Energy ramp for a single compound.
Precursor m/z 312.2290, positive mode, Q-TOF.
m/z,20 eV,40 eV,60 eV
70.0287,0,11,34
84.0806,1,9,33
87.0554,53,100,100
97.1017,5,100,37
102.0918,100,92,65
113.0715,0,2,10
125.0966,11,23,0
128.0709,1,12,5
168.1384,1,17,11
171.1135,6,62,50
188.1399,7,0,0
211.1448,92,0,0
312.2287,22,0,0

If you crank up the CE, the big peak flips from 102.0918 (C5H12NO+) to 87.0554 (C3H7N2O+).
State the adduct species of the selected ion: [M+H]+. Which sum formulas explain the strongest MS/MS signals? 211.1448 C11H19N2O2+; 171.1135 C8H15N2O2+; 168.1384 C10H18NO+; 128.0709 C6H10NO2+; 125.0966 C8H13O+; 102.0918 C5H12NO+; 97.1017 C7H13+; 87.0554 C3H7N2O+. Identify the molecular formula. C16H29N3O3. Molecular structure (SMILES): CC1CN(C(=O)NCCNC(=O)CC2CCCCC2)CCO1.
